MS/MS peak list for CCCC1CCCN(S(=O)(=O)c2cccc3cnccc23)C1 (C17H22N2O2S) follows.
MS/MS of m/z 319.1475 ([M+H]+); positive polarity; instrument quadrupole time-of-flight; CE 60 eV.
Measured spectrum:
146.0605 392
129.0576 999
128.0501 111
118.0652 176
117.0577 116
103.0544 100
102.0466 127
Ion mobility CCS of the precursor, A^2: 180.2
